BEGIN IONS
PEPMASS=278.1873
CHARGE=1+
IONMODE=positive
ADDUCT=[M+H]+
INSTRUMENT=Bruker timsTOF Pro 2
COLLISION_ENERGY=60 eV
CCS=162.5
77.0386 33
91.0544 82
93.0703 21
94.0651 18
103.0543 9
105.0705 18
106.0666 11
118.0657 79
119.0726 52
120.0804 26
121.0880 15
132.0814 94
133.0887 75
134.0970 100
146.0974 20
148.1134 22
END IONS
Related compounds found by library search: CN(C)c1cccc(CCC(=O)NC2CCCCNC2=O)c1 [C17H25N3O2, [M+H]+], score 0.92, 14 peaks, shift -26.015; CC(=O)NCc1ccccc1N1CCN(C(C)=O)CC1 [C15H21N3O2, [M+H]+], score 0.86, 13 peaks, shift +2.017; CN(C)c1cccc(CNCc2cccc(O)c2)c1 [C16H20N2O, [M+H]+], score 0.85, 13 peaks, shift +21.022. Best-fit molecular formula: C15H23N3O2. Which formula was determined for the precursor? C15H24N3O2+. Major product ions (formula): 134.0970 C9H12N+; 133.0887 C9H11N+; 132.0814 C9H10N+; 118.0657 C8H8N+; 91.0544 C7H7+. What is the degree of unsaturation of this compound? 6. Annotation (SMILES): CCNC(=O)CNC(=O)CCc1cccc(N(C)C)c1.
